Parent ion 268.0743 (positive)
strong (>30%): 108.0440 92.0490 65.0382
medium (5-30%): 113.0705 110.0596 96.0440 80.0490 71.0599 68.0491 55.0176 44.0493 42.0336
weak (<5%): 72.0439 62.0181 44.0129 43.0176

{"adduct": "[M+H]+", "candidate_formulas": "C14H9F4N (-0.3 ppm), C11H13N3O3S (-2.8 ppm), C13H14ClNO3 (+3.0 ppm), C9H7F2N7O (-3.7 ppm), C11H10F5NO (-4.6 ppm); 14 CHNOPSFCl formulas within 5 ppm", "formula": "C11H13N3O3S", "smiles": "Cc1noc(NS(=O)(=O)c2ccc(N)cc2)c1C", "name": "sulfisoxazole", "instrument": "Orbitrap ID-X", "collision_energy": "60% (normalized)"}
